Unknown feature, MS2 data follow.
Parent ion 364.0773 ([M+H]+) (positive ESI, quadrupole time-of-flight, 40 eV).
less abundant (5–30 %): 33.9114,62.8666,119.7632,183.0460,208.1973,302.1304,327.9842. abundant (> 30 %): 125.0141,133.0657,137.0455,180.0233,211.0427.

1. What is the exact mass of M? 363.0696
2. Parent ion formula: C18H19ClNO3S+
3. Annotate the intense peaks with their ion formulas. 211.0427 C10H11O3S+, 183.0460 C9H11O2S+, 133.0657 C9H9O+, 125.0141 C7H6Cl+
4. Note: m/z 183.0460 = C9H11O2S+
5. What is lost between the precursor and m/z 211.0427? C8H8ClN
6. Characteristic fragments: 125.0141 = chlorobenzyl
7. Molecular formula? C18H18ClNO3S
8. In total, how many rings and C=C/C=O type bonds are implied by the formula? 10
9. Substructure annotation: amide, benzene ring, aryl chloride
10. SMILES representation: Cc1cc(S(C)(=O)=O)cc(C(=O)N2Cc3cccc(Cl)c3C2)c1C
11. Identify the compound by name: 4-chloro-2-(5-methanesulfonyl-2,3-dimethylbenzoyl)-2,3-dihydro-1H-isoindole
